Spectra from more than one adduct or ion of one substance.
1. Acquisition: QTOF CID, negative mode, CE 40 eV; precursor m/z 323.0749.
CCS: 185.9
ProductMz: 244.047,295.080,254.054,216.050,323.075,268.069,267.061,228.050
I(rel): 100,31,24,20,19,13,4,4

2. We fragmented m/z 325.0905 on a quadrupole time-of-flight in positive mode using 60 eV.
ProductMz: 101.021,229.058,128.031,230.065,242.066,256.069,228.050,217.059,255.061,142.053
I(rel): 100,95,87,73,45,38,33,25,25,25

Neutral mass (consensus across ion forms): 324.0822 from 323.0749 as [M-H]-, 324.0832 from 325.0905 as [M+H]+
formula: C17H10F2N4O
fragments: from the [M-H]- precursor, 295.080 C16H9F2N4-; 244.047 C13H6F2N2O-; 228.050 C13H6F2N2-; 216.050 C12H6F2N2-
name: 5,6-difluoro-2-[4-(pyrazin-2-yloxy)phenyl]-1H-1,3-benzodiazole
smiles: Fc1cc2nc(-c3ccc(Oc4cnccn4)cc3)[nH]c2cc1F
